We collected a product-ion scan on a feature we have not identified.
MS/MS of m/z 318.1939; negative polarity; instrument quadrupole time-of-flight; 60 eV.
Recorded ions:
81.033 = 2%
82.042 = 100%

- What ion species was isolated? [M-H]-
- Neutral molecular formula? C16H25N5O2
- What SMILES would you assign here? CN1CC(NC(=O)Nc2ccnn2C2CCCCC2)CCC1=O
